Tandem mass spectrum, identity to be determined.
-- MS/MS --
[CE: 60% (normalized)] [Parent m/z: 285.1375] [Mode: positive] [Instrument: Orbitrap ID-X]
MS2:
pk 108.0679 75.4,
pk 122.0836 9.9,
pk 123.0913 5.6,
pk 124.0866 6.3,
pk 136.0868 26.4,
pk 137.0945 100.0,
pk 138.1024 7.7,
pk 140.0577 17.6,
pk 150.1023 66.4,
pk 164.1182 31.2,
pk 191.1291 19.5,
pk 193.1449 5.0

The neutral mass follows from [M+H]+ as 285.1375 - 1.0073 = 284.1302 Da.
There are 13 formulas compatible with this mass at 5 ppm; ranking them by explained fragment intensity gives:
C12H20N4O2S -1.7 ppm, 100%
C10H14F2N8 -2.6 ppm, 94%
C14H21ClN2O2 +3.8 ppm, 29%
C13H21N2O3P +4.4 ppm, 29%
The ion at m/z 193.1449 discriminates the candidates: C12H20N4O2S gives C10H17N4+, while C10H14F2N8 offers no subformula.
The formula C12H20N4O2S best accounts for the observed fragments, at -1.7 ppm and RDBE 5.
Main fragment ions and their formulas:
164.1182 C9H14N3+, loss of C3H7NO2S
150.1023 C8H12N3+, loss of C4H9NO2S
137.0945 C7H11N3+, loss of C5H10NO2S
136.0868 C7H10N3+, loss of C5H11NO2S
108.0679 C6H8N2+, loss of C6H13N2O2S
It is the C12H20N4O2S compound drawn as CCS(=O)(=O)N1CCN(c2cc(C)nc(C)n2)CC1.
